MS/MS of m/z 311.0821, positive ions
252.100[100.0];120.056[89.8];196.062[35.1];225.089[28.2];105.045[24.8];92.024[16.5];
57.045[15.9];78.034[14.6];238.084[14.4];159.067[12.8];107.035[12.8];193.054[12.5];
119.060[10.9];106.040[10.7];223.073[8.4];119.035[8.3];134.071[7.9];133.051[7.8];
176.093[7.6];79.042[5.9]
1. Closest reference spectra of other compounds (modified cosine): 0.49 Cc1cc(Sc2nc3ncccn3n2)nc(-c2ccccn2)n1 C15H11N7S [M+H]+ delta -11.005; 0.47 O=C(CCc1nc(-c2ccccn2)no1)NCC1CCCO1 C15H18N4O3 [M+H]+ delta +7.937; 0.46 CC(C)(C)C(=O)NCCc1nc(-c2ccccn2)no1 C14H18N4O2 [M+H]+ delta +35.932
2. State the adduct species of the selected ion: [M+H]+
3. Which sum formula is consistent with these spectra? C13H10N8S
4. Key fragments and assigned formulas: 159.067 C8H7N4+, 92.024 C4H2N3+, 78.034 C5H4N+
5. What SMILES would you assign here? c1(Sc2nnc(-c3ccncc3)n2C)ncc(C#N)c(N)n1
6. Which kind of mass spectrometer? Orbitrap ID-X
7. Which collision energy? NCE 60%
